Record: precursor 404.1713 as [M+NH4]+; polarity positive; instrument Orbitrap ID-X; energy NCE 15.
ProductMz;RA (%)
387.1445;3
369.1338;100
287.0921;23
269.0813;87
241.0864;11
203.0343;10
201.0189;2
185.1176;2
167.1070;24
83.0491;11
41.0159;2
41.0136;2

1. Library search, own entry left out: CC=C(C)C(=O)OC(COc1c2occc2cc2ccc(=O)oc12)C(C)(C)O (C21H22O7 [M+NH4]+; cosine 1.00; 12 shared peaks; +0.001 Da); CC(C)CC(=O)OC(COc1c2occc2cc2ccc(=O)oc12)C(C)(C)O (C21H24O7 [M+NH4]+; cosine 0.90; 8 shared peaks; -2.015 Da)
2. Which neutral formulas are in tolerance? C22H18N4O3 (-1.1 ppm), C17H18F4N4O2 (+2.3 ppm), C21H22O7 (+2.4 ppm), C16H32Cl2N2S2 (-2.4 ppm); 62 CHNOPSFCl formulas within 5 ppm
3. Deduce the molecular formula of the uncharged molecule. C21H22O7
4. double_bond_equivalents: 11
5. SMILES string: CC=C(C)C(=O)OC(C)(C)C(O)COc1c2occc2cc2ccc(=O)oc12
